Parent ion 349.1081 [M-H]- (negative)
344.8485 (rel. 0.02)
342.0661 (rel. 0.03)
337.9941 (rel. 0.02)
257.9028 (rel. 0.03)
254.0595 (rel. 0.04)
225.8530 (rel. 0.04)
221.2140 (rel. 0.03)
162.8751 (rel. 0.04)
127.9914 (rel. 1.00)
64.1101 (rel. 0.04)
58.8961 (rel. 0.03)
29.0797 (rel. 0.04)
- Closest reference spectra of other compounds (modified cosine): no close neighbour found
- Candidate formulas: C16H19ClN4O3 (+2.3 ppm), C16H27ClO2S2 (+3.6 ppm), C11H17ClF2N8O (-8.0 ppm), C9H24ClFN6OS2 (+8.1 ppm); 101 CHNOPSFCl formulas within 10 ppm
- Top-ranked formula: C16H19ClN4O3
- Functional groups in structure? amide, pyridine, pyrazole, aryl chloride
- Inferred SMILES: CC1Cc2c(C(=O)NCCOc3cncc(Cl)c3)n[nH]c2C(C)O1
- MS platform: Bruker timsTOF Pro 2
- Energy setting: 20/40/60 eV combined
- Collision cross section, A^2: 197.6
